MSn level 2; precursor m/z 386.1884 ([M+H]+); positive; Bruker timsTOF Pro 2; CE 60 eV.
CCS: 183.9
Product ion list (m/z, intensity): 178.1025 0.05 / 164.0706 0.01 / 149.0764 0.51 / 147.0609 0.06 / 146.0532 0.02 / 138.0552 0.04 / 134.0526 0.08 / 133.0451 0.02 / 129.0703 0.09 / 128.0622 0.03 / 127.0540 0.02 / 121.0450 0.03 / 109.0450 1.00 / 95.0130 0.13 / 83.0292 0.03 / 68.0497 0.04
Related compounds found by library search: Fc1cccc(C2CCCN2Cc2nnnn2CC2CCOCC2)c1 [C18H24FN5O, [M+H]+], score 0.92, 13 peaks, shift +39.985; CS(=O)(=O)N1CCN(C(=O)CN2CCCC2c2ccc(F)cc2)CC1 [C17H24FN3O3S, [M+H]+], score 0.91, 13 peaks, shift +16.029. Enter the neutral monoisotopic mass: 385.1802. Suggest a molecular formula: C21H24FN3O3. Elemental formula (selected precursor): C21H25FN3O3+. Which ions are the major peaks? 149.0764 C10H10F+; 134.0526 C9H7F+; 129.0703 C10H9+; 109.0450 C7H6F+; 95.0130 C5H3O2+. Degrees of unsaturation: 11. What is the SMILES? O=C(CN1CCCC1c1ccc(F)cc1)N1CCN(C(=O)c2ccco2)CC1.
